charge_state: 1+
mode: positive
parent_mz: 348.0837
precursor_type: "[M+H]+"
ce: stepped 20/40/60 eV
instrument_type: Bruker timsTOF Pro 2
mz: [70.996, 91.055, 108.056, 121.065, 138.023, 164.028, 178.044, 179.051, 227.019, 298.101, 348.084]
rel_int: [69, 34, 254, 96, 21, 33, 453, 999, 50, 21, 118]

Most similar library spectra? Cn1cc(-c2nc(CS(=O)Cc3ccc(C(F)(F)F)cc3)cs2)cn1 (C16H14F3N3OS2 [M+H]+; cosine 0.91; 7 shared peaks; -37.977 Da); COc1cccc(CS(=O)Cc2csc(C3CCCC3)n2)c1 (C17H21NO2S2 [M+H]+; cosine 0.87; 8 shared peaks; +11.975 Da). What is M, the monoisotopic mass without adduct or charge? 347.0762. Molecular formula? C16H17N3O2S2. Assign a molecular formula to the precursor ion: C16H18N3O2S2+. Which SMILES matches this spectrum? c1(CS(=O)Cc2csc(-c3cnn(C)c3)n2)cccc(OC)c1.
